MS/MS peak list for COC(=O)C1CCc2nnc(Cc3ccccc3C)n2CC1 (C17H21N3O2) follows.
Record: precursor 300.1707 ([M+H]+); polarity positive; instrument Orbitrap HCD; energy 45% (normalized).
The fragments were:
91.0538 56
109.0754 29
133.0630 15
148.0864 75
157.0756 24
166.0970 74
185.0962 9
208.1077 13
240.1492 100
268.1453 11
300.1705 62
